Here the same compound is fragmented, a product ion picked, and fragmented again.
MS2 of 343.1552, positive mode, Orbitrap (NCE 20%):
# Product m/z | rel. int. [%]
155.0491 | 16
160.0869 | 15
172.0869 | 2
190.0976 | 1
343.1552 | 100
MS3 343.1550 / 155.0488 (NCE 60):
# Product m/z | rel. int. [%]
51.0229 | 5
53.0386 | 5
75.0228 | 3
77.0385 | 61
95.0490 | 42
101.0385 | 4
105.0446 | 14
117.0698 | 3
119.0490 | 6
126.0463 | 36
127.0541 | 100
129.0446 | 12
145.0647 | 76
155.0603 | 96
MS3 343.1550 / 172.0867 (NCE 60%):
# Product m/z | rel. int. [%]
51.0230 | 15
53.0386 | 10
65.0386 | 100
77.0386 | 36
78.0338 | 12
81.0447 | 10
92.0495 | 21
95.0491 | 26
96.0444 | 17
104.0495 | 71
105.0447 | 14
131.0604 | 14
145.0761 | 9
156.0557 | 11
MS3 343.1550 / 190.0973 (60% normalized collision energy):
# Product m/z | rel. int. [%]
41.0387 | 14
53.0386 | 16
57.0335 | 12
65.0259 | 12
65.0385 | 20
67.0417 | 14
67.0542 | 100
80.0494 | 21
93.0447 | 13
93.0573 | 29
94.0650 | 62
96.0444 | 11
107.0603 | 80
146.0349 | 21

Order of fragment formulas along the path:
C21H19N4O+, minus C10H12N4 gives C11H7O+
C21H19N4O+, minus C11H9NO gives C10H10N3+
1. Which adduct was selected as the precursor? [M+H]+
2. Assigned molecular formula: C21H18N4O
3. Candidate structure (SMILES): Cc1cc2ncc3c(n2n1)CCN(C(=O)c1cccc2ccccc12)C3
